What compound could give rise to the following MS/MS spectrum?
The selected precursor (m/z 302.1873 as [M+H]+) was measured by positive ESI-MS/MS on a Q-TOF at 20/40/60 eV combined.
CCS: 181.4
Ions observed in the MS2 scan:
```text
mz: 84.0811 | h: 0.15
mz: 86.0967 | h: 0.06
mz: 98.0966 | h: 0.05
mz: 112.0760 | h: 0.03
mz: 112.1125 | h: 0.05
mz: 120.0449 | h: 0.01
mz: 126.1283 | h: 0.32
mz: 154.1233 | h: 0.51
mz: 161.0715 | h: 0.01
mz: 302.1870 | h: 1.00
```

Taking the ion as [M+H]+, the neutral mass is 302.1873 - 1.0073 = 301.1800 Da.
Accurate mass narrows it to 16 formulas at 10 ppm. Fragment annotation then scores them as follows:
C14H24FN3O3 -0.5 ppm, 98%
C17H23N3O2 +3.3 ppm, 100%
C10H20FN9O +8.4 ppm, 99%
Scoring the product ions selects C17H23N3O2 (mass error +3.3 ppm, RDBE 8).
Product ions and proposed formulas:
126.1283 C8H16N+, loss of C9H8N2O2
112.1125 C7H14N+, loss of C10H10N2O2
98.0966 C6H12N+, loss of C11H12N2O2
86.0967 C5H12N+, loss of C12H12N2O2
84.0811 C5H10N+, loss of C12H14N2O2; tetrahydropyridinium (piperidine type)
Substructures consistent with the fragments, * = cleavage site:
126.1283 *C1CCCN(CCC)C1
Answer: 3-[3-(2-methoxyphenyl)-1,2,4-oxadiazol-5-yl]-1-propylpiperidine; C17H23N3O2; CCCN1CCCC(c2nc(-c3ccccc3OC)no2)C1
